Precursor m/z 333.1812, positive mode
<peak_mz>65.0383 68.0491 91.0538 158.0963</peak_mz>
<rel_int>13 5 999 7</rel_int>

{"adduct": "[M+H]+", "formula": "C18H24N2O4", "fragments": "91.0538 C7H7+", "rdbe": "8", "smiles": "CC(C)(C)OC(=O)N1CC2CC1C(C(=O)O)N2Cc1ccccc1", "instrument": "Orbitrap ID-X", "collision_energy": "60% (normalized)"}
